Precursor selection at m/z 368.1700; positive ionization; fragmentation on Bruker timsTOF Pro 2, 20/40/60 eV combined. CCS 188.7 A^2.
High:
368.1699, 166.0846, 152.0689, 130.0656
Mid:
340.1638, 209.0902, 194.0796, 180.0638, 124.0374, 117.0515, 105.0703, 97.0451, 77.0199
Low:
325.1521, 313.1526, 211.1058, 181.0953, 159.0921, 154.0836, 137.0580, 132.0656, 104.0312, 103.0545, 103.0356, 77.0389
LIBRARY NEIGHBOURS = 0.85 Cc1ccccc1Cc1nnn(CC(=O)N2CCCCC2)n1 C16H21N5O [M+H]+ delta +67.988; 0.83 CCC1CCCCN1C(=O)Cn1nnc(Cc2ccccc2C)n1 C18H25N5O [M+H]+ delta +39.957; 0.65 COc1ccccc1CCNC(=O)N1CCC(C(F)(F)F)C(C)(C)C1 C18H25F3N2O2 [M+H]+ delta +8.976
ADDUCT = [M+H]+
FORMULA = C17H20F3N5O
SMILES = Cc1ccc(Cc2nnn(CC(=O)N3CCCC(C(F)(F)F)C3)n2)cc1
